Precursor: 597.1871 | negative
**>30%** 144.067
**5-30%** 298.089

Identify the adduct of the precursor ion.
[2M-H]-
Neutral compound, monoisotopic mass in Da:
299.0969
What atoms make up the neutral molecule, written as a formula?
C14H15F2NO4
Any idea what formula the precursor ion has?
C28H29F4N2O8-
What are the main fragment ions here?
298.089 C14H14F2NO4-, 144.067 C6H10NO3-
Index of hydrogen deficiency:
7
In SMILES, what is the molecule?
O=C(O)CC1COCCN1C(=O)Cc1ccc(F)c(F)c1
Instrument:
Bruker timsTOF Pro 2
Which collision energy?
40 eV
CCS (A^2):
231.2
